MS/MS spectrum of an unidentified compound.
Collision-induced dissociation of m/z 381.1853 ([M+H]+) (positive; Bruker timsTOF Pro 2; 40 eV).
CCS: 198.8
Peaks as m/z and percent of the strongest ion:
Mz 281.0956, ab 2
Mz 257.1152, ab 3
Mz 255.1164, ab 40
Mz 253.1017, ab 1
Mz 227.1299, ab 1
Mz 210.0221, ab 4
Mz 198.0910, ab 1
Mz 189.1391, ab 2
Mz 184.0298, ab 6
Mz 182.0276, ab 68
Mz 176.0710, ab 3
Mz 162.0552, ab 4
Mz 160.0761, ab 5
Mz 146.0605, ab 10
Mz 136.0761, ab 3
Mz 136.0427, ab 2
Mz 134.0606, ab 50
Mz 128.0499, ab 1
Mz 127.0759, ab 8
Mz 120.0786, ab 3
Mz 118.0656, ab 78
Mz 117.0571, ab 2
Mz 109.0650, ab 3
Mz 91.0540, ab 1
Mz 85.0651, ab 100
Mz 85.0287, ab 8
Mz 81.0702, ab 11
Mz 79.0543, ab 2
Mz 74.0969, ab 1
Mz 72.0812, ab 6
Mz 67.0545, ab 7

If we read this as [M+H]+, the neutral should be 381.1853 - 1.0073 = 380.1780 Da.
Mass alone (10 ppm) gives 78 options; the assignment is C19H28N2O4S, error +2.7 ppm, RDBE 7.
Main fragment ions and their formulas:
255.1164 C12H19N2O2S+, loss of C7H10O2
182.0276 C8H8NO2S+, loss of C11H21NO2
146.0605 C9H8NO+, loss of C10H21NO3S
134.0606 C8H8NO+, loss of C11H21NO3S
127.0759 C7H11O2+, loss of C12H18N2O2S
118.0656 C8H8N+, loss of C11H21NO4S
85.0651 C5H9O+, loss of C14H20N2O3S
85.0287 C4H5O2+, loss of C15H24N2O2S
81.0702 C6H9+, loss of C13H20N2O4S
Assign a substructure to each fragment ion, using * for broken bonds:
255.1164 *N1CCc2cc(S(=O)(=O)N(CC)CC)ccc21
182.0276 *N1CCc2cc(S(*)(=O)=O)ccc21
146.0605 *C(=O)N1CCc2cc(*)ccc21
127.0759 *C(=O)CC1CCCCO1
The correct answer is N,N-diethyl-1-[2-(oxan-2-yl)acetyl]-2,3-dihydro-1H-indole-5-sulfonamide, C19H28N2O4S, SMILES CCN(CC)S(=O)(=O)c1ccc2c(c1)CCN2C(=O)CC1CCCCO1.
Stereoisomers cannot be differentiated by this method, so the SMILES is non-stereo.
